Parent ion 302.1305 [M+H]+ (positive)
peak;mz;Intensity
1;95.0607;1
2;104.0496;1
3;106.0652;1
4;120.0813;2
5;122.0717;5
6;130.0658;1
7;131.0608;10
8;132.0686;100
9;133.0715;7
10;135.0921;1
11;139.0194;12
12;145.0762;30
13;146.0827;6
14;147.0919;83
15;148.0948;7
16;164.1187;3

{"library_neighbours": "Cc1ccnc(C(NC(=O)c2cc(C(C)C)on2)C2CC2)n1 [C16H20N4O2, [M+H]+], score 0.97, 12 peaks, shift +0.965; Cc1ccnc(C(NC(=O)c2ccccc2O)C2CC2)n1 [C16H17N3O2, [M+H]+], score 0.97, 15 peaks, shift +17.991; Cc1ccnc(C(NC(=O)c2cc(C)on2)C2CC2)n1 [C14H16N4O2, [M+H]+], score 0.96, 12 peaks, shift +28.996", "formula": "C16H16FN3O2", "smiles": "Cc1ccnc(C(NC(=O)c2c(O)cccc2F)C2CC2)n1", "instrument": "Bruker timsTOF Pro 2", "collision_energy": "40 eV", "ccs": "170.0"}
